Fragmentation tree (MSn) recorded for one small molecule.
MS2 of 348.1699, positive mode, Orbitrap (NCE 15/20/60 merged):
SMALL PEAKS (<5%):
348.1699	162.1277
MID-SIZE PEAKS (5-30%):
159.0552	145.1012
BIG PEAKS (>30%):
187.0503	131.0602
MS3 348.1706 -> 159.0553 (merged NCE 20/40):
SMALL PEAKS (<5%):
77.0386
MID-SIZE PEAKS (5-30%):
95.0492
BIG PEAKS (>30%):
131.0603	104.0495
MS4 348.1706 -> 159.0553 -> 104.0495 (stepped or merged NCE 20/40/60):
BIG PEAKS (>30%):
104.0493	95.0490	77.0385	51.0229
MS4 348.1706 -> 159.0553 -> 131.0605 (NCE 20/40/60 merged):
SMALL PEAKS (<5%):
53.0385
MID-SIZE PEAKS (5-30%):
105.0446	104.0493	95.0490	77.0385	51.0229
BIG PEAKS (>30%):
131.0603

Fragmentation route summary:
C21H22N3O2+ -(C12H15NO)-> C9H7N2O+ -(C2HNO)-> C7H6N+
C21H22N3O2+ -(C12H15NO)-> C9H7N2O+ -(CO)-> C8H7N2+
Q: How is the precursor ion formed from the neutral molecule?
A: [M+H]+
Q: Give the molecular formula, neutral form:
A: C21H21N3O2
Q: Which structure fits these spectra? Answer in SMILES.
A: CC1(C)CN(C(=O)Cn2c(=O)cnc3ccccc32)C1c1ccccc1
